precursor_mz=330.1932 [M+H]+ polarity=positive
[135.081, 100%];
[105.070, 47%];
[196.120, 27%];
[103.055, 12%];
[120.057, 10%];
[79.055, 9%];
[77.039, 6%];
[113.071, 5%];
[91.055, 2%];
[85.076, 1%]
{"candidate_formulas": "C14H24FN5O3 (-1.2 ppm), C17H23N5O2 (+2.3 ppm), C14H27ClF3N3 (+4.1 ppm), C12H24ClN9 (+4.9 ppm); 27 CHNOPSFCl formulas within 10 ppm", "formula": "C17H23N5O2", "fragments": "196.120 C8H14N5O+, 135.081 C9H11O+, 105.070 C8H9+", "diagnostic_ions": "91.055 = benzyl/tropylium; 77.039 = phenyl", "groups": "amide, methoxy, tertiary amine, benzene ring, piperazine", "smiles": "COc1cccc(C(C)N2CCN(C(=O)c3cnnn3C)CC2)c1", "instrument": "Bruker timsTOF Pro 2", "collision_energy": "40 eV", "ccs": "187.6"}
